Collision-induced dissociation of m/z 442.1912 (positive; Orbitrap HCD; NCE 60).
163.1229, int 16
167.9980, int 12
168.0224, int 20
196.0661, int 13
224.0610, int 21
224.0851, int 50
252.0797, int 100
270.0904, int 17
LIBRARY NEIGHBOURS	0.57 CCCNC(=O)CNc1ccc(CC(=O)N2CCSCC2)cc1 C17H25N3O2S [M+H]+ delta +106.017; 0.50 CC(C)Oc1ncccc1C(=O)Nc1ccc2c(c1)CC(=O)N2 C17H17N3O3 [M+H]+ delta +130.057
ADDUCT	[M+H]+
NEUTRAL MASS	441.1835
FORMULA	C22H27N5O3S
FRAGMENTS	252.0797 C11H14N3O2S+, 224.0851 C10H14N3OS+, 168.0224 C6H6N3OS+
SMILES	CC(C)CN1C(=O)CSc2cnn(CC(=O)N3CCN(c4ccccc4)CC3)c(=O)c21
